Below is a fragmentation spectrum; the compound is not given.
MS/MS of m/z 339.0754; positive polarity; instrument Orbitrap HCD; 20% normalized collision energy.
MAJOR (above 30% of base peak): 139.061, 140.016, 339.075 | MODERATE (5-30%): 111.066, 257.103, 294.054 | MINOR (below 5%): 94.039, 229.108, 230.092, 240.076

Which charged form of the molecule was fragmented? [M+H]+. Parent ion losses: CH3NO (formamide (or NH3 + CO)) to 294.054. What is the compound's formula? C13H14N4O5S. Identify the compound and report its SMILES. Cc1cc(S(=O)(=O)Nc2cnn(CC(N)=O)c2)ccc1C(=O)O.
